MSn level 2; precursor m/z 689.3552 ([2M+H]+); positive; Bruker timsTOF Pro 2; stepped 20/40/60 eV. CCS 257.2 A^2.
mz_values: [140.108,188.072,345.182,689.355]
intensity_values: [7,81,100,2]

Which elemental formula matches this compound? C19H24N2O4. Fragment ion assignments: 345.182 C19H25N2O4+; 188.072 C11H10NO2+; 140.108 C8H14NO+. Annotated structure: O=C(O)CCC1CCCCN1C(=O)c1ccc(N2CCCC2=O)cc1.
